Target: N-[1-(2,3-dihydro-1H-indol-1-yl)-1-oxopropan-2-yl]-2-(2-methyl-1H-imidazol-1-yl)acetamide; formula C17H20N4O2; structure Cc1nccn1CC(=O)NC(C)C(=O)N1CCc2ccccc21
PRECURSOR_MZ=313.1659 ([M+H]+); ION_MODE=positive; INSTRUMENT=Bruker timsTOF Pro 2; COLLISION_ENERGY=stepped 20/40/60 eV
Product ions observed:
above 30% of base peak:
166.098 [C8H12N3O+] 313.167 [C17H21N4O2+]
5-30%:
123.056 [C6H7N2O+] 95.061 [C5H7N2+] 194.093 [C9H12N3O2+] 96.069 [C5H8N2+] 83.061 [C4H7N2+]
below 5%:
132.082 [C9H10N+]
